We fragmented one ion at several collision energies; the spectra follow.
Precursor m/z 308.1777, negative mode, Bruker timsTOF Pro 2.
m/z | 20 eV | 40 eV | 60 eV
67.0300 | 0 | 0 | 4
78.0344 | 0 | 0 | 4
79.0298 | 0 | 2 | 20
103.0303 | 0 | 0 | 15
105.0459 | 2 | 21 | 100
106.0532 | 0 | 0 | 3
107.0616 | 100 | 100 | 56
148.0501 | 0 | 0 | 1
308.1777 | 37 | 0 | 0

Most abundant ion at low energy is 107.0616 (C6H7N2-); at high energy it is 105.0459 (C6H5N2-).
{"adduct": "[M-H]-", "fragments": "107.0616 C6H7N2-, 105.0459 C6H5N2-, 103.0303 C6H3N2-, 79.0298 C4H3N2-", "formula": "C19H23N3O", "smiles": "Cc1cccc(C2(NC(=O)C(C)c3cncnc3)CCCC2)c1"}
